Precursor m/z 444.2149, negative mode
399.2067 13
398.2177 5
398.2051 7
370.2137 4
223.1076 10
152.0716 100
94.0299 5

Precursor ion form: [M+HCOO]-. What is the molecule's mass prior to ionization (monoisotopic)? 399.2158. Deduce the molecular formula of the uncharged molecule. C22H29N3O4. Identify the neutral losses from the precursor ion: CH2O2 (formic acid from the adduct) to 398.2051. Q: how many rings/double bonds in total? 10. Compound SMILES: N(Cc1cccnc1OC1CCCC1)C(=O)C(C)N1C(=O)C2CCCCC2C1=O. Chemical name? N-{[2-(cyclopentyloxy)pyridin-3-yl]methyl}-2-(1,3-dioxo-octahydro-1H-isoindol-2-yl)propanamide. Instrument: Bruker timsTOF Pro 2. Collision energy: 40 eV. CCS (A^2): 209.9.
